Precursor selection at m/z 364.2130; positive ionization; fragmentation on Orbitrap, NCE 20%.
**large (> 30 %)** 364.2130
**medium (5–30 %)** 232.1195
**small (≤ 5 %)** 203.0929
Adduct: [M+H]+
Neutral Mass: 363.2059
Candidate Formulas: C17H30FNO6 (0.0 ppm), C21H25N5O (-0.5 ppm), C15H30ClF4N3 (-2.0 ppm), C18H34FNOS2 (-2.4 ppm), C20H29NO5 (+3.2 ppm); 15 CHNOPSFCl formulas within 5 ppm
Formula: C21H25N5O
